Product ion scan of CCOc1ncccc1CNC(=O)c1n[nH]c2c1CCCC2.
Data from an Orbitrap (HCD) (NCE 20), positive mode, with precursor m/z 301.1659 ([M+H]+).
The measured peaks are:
108.044 21 C6H6NO+
124.076 2 C7H10NO+
136.075 100 C8H10NO+
166.097 7 C8H12N3O+
273.135 3 C14H17N4O2+
301.166 11 C16H21N4O2+
